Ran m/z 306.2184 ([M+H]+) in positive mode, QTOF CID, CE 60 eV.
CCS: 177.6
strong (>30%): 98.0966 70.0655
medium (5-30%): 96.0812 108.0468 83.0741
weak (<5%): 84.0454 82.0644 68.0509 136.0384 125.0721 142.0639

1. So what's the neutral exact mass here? 305.2103
2. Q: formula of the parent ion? C17H28N3O2+
3. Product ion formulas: 98.0966 C6H12N+, 96.0812 C6H10N+, 70.0655 C4H8N+
4. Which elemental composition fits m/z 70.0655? C4H8N+
5. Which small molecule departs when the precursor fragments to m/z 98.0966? C11H16N2O2
6. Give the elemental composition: C17H27N3O2
7. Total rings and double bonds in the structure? 6
8. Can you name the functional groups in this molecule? amide, phenol, tertiary amine, pyridine, piperidine
9. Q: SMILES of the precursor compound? Cc1cc(C(=O)N(CC(C)C)C2CCN(C)CC2)cc(O)n1
10. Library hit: 2-hydroxy-6-methyl-N-(1-methylpiperidin-4-yl)-N-(2-methylpropyl)pyridine-4-carboxamide
